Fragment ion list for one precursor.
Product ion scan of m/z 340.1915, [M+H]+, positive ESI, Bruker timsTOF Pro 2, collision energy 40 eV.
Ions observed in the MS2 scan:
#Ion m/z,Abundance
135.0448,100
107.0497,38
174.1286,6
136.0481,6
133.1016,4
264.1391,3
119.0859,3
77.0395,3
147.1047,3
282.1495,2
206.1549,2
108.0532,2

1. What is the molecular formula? C21H25NO3
2. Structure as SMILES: Cc1ccc(C)c(C2CN(Cc3ccc(C(=O)O)cc3)C(C)CO2)c1
